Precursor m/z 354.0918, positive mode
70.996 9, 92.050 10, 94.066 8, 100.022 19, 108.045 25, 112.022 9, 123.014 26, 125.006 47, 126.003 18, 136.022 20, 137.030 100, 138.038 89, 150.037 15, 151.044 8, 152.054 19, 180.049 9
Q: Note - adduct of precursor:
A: [M+H]+
Q: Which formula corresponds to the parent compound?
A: C18H15N3O3S
Q: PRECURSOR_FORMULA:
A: C18H16N3O3S+
Q: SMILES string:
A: Cc1ccc(-c2nc(C)c(C(=O)Nc3ccc4oc(C)nc4c3)s2)o1
Q: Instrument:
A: Bruker timsTOF Pro 2
Q: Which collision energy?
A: 60 eV
